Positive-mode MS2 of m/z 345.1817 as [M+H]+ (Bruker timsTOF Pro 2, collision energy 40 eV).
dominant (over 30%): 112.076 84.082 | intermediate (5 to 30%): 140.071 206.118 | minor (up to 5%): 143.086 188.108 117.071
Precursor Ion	C19H25N2O4+
Formula	C19H24N2O4
Smiles	O=C(O)c1ccccc1C1CCN(C(=O)CN2CCCCC2=O)CC1
